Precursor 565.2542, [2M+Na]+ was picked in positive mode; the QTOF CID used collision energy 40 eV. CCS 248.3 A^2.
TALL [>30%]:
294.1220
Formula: C15H17N3O2
Precursor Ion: C30H34N6NaO4+
Fragments: 294.1220 C15H17N3NaO2+
